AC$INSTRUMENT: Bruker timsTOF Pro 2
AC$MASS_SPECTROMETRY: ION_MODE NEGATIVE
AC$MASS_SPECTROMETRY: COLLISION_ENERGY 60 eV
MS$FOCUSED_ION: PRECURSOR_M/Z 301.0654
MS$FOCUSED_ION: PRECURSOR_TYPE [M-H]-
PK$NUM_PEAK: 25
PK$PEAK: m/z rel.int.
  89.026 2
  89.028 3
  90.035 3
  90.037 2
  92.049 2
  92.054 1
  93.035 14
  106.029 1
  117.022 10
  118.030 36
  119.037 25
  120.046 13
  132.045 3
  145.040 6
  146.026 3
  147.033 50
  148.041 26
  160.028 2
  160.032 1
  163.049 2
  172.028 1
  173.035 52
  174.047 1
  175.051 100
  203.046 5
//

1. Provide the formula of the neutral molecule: C15H14N2O3S
2. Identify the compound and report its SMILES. O=C1COc2cc(C(=O)NCCc3ccsc3)ccc2N1
